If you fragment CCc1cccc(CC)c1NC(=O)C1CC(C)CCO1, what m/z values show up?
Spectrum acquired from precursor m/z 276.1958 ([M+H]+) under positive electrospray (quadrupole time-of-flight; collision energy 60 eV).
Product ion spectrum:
mass:
77.040,79.055,81.071,91.055,99.081,103.055,105.071,106.066,117.058,118.065,119.074,120.082,130.066,132.082,143.074,158.098
rel. int.:
42,94,100,22,16,24,26,25,26,30,35,25,35,23,47,25
